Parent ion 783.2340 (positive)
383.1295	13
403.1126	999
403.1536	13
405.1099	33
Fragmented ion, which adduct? [2M+Na]+
Deduce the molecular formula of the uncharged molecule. C18H24N2O3S2
Which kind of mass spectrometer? Bruker timsTOF Pro 2
Which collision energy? 20 eV
Collision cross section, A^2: 276.4
